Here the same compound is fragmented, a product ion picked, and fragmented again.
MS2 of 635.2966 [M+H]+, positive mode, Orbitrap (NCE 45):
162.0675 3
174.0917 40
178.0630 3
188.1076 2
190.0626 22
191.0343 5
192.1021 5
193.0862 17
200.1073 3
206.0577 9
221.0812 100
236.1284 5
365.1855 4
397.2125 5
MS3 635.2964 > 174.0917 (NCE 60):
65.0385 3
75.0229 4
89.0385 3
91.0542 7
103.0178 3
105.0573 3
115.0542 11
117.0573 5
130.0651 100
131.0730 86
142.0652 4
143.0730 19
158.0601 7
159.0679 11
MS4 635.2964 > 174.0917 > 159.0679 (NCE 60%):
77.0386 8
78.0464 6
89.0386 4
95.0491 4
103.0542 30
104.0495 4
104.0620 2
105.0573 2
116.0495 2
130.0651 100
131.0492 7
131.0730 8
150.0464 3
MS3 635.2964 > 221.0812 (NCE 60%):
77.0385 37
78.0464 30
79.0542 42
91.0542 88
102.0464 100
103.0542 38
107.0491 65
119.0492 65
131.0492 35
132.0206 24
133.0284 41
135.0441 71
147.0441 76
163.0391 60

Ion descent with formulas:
C35H43N2O9+ -(C24H31NO8)-> C11H12NO+ -(CH3)-> C10H9NO+
C35H43N2O9+ -(C23H30N2O5)-> C12H13O4+
Suggest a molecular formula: C35H42N2O9. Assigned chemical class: Yohimbine alkaloids. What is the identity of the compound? rescinnamine. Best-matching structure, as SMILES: COC(=O)C1C2CC3c4[nH]c5cc(OC)ccc5c4CCN3CC2CC(OC(=O)C=Cc2cc(OC)c(OC)c(OC)c2)C1OC.
